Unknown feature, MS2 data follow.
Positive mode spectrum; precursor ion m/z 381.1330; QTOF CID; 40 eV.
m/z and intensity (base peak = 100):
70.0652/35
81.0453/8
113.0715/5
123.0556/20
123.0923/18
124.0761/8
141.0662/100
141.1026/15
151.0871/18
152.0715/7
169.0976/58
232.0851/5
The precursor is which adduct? [M+H]+
Q: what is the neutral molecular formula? C17H21ClN4O4
Groups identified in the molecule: amide; methoxy; primary amine; benzene ring; pyrrolidine; aryl chloride
Predicted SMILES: COc1cc(-c2noc(CCC(=O)N3CCC(N)C3)n2)cc(Cl)c1OC
